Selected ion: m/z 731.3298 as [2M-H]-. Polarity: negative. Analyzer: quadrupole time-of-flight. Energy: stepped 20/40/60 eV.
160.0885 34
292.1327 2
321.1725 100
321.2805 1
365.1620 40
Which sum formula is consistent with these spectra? C20H22N4O3
Key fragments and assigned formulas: 365.1620 C20H21N4O3-; 321.1725 C19H21N4O-; 160.0885 C9H10N3-
Structure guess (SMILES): c12nc(C)cc(C(=O)NC(CC)(C(=O)O)c3ccccc3)c1c(C)nn2C
